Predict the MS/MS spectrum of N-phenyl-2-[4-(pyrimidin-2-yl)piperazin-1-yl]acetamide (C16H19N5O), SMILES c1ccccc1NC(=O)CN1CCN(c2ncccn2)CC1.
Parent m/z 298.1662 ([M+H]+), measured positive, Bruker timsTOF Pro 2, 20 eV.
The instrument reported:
MZ = [122.0717, 148.0873, 151.0984, 177.1141, 298.1668]
I = [16, 5, 4, 100, 58]
label = ["C6H8N3+", "C8H10N3+", "C7H11N4+", "C9H13N4+", "C16H20N5O+"]
